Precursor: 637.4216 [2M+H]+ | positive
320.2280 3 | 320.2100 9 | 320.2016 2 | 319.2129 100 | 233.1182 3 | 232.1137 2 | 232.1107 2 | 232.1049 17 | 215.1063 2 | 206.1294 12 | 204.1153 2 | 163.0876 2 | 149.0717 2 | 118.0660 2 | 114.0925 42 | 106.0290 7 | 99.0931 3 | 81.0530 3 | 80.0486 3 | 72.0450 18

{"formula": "C17H26N4O2", "fragments": "319.2129 C17H27N4O2+, 114.0925 C6H12NO+, 72.0450 C3H6NO+", "rdbe": "7", "smiles": "CCN(C(=O)N1CCCN(C(=O)c2ccncc2)CC1)C(C)C", "instrument": "Bruker timsTOF Pro 2", "collision_energy": "60 eV", "ccs": "259.4"}
